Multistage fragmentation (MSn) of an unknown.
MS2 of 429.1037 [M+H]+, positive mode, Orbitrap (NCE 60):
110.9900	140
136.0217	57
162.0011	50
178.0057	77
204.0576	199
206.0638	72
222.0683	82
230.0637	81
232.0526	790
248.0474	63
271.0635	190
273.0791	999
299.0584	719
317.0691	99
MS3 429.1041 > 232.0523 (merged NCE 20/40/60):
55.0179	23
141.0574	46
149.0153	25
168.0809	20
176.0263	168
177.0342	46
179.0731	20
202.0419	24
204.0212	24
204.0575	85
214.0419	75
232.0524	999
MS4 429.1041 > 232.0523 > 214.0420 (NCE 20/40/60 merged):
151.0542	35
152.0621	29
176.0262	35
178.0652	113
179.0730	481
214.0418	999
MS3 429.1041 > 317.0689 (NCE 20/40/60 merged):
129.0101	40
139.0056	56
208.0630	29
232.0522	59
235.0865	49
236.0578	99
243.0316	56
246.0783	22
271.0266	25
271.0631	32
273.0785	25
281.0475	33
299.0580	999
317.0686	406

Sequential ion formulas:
C22H22ClN2O3S+ -(C9H11NO2S)-> C13H11ClNO+ -(H2O)-> C13H9ClN+
C22H22ClN2O3S+ -(C6H8S)-> C16H14ClN2O3+
Formula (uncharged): C22H21ClN2O3S
2D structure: CCOC(=O)C1=C(N)N(c2ccc(Cl)cc2)C2=C(C(=O)CCC2)C1c1cccs1
